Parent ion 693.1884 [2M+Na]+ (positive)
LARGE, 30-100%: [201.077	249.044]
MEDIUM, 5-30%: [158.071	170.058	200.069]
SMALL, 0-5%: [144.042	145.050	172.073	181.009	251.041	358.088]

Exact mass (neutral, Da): 335.0991. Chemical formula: C17H18FNO3S. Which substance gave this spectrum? 2-[(2-fluorophenyl)methanesulfinyl]-N-(2-methoxyphenyl)propanamide. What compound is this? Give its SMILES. COc1ccccc1NC(=O)C(C)S(=O)Cc1ccccc1F. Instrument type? Bruker timsTOF Pro 2. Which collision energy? 60 eV. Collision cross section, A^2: 254.1.
